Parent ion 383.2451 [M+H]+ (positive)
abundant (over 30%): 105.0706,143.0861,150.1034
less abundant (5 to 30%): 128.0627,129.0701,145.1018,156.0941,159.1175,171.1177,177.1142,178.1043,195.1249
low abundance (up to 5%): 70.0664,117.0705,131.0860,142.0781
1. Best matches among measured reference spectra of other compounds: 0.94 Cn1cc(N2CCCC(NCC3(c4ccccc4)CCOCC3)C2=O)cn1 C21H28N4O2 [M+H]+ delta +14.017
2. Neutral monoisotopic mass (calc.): 382.2369
3. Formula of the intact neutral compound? C22H30N4O2
4. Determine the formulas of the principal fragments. 195.1249 C9H15N4O+; 177.1142 C9H13N4+; 150.1034 C8H12N3+; 143.0861 C11H11+; 105.0706 C8H9+
5. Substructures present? lactam; secondary amine; benzene ring; pyrazole
6. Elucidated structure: Cc1ccccc1C1(CNC2CCCN(c3cnn(C)c3)C2=O)CCOCC1
7. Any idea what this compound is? 1-(1-methyl-1H-pyrazol-4-yl)-3-({[4-(2-methylphenyl)oxan-4-yl]methyl}amino)piperidin-2-one
8. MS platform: Bruker timsTOF Pro 2
9. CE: 40 eV
10. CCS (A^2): 197.3
